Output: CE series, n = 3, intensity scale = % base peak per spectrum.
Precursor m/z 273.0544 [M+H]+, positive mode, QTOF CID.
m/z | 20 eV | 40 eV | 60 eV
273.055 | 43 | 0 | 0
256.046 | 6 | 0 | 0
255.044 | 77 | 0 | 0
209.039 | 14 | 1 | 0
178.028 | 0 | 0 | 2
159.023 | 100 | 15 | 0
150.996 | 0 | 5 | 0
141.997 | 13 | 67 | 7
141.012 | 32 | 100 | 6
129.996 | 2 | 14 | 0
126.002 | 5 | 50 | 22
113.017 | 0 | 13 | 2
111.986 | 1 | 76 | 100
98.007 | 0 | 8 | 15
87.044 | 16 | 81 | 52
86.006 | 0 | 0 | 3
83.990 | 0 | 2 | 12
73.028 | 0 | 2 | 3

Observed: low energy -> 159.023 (C5H7N2O2S+) base peak; high energy -> 111.986 (C4H2NOS+) base peak.
fragments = 255.044 C10H11N2O4S+; 209.039 C9H9N2O2S+; 159.023 C5H7N2O2S+; 141.997 C5H4NO2S+; 141.012 C5H5N2OS+; 129.996 C4H4NO2S+; 126.002 C5H4NOS+; 113.017 C4H5N2S+
formula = C10H12N2O5S
smiles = O=C(O)c1csc(CNC(=O)C2COCCO2)n1
